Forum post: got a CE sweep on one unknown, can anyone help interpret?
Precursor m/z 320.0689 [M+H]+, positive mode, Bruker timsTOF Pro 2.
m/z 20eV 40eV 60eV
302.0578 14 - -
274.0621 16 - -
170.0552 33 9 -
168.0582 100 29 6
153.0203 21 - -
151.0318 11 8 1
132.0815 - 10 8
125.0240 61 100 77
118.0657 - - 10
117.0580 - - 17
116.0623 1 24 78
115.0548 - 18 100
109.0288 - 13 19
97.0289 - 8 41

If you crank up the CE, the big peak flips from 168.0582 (C9H11ClN+) to 115.0548 (C9H7+).
- Which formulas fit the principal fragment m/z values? 302.0578 C16H13ClNO3+; 274.0621 C15H13ClNO2+; 168.0582 C9H11ClN+; 151.0318 C9H8Cl+; 125.0240 C6H5O3+; 117.0580 C8H7N+; 116.0623 C9H8+; 115.0548 C9H7+
- Give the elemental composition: C16H14ClNO4
- Proper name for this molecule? 2-(3-{[1-(2-chlorophenyl)cyclopropyl]carbamoyl}furan-2-yl)acetic acid
- Which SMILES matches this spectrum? O=C(O)Cc1occc1C(=O)NC1(c2ccccc2Cl)CC1
